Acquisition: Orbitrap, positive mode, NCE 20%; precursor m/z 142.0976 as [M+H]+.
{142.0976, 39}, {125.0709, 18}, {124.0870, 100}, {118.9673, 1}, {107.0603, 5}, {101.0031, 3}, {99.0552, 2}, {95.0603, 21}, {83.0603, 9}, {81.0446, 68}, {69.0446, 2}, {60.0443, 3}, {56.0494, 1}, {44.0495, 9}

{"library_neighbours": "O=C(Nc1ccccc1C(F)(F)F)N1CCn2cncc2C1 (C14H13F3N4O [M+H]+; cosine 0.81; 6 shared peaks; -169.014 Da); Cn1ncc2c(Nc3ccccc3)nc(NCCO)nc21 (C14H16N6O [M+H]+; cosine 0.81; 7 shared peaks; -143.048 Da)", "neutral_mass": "141.0902", "candidate_formulas": "C6H11N3O (+0.8 ppm)", "formula": "C6H11N3O", "class": "Organic nitrogen compounds > Organonitrogen compounds > Amines", "groups": "alcohol; primary amine; imidazole", "smiles": "NC(CO)Cc1cnc[nH]1", "name": "L-histidinol", "reported_from": "Escherichia coli, Phaseolus vulgaris"}
